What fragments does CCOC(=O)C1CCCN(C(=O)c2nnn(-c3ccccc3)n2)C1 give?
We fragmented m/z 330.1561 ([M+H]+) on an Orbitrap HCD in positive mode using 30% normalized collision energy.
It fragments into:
156.102;999, 128.070;342, 302.151;244, 202.108;228, 84.080;157, 274.120;101, 184.097;90
